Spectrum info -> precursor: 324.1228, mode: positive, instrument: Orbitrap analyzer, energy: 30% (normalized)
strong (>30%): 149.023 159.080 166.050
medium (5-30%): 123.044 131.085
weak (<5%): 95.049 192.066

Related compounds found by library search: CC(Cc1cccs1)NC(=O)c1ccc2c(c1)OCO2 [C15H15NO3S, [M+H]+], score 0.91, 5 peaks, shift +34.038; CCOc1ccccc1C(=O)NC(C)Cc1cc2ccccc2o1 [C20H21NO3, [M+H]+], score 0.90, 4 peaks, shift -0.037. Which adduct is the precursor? [M+H]+. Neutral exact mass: 323.1158. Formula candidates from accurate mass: C19H17NO4 (-0.7 ppm), C12H23ClN3O3P (-3.2 ppm), C12H14F5N5 (-4.4 ppm), C20H13N5 (-4.9 ppm); 28 CHNOPSFCl formulas within 5 ppm. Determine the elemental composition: C19H17NO4. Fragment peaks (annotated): 166.050 C8H8NO3+, 159.080 C11H11O+, 149.023 C8H5O3+. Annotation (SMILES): CC(Cc1cc2ccccc2o1)NC(=O)c1ccc2c(c1)OCO2.
